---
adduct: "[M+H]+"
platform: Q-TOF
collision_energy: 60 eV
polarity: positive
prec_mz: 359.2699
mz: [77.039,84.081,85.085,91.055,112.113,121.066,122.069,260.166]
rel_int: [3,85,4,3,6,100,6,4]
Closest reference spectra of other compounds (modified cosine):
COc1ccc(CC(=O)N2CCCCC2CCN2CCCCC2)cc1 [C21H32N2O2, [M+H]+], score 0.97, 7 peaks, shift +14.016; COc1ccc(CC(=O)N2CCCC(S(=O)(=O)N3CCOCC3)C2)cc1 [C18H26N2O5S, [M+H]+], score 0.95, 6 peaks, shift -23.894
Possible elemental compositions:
C15H34N8S (-0.3 ppm), C22H34N2O2 (+1.7 ppm), C20H39O3P (-3.0 ppm), C21H39ClO2 (-3.4 ppm); 15 CHNOPSFCl formulas within 10 ppm
Candidate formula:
C22H34N2O2
Major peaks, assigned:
260.166 C16H22NO2+, 121.066 C8H9O+, 112.113 C7H14N+, 84.081 C5H10N+
Identify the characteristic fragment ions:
121.066 = methoxybenzyl; 91.055 = benzyl/tropylium; 84.081 = tetrahydropyridinium (piperidine type); 77.039 = phenyl
2D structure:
COc1ccc(CC(=O)N2CCCCC2CCN2CCCCCC2)cc1
